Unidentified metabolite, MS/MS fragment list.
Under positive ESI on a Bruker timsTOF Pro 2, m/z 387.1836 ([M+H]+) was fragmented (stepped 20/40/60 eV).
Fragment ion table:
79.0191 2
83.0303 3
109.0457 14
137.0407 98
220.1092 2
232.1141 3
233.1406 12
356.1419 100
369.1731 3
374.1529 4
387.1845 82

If [M+H]+ is correct, the neutral compound is 387.1836 - 1.0073 = 386.1763 Da.
How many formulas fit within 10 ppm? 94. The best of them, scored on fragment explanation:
C13H23FN10OS +0.6 ppm, 98%
C17H24F2N4O4 -0.6 ppm, 98%
C18H28FN2O4P -1.9 ppm, 98%
C20H23FN4O3 +2.3 ppm, 98%
C17H24F2N4O4 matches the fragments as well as C20H23FN4O3; still, the formula is C20H23FN4O3 (+2.3 ppm, RDBE 11).
Main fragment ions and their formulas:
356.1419 C19H19FN3O3+, loss of methylamine (CH5N)
137.0407 C8H6FO+, loss of C12H18N4O2
109.0457 C7H6F+, loss of C13H18N4O3; fluorobenzyl
Substructures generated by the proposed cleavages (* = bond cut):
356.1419 *C(=O)c1cc2n(n1)CC1(CCN(C(=O)c3cc(C)ccc3F)CC1)OC2
137.0407 *C(=O)c1cc(C)ccc1F
109.0457 *c1cc(C)ccc1F
Pretty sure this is CNC(=O)c1cc2n(n1)CC1(CCN(C(=O)c3cc(C)ccc3F)CC1)OC2 - formula checks out as C20H23FN4O3.
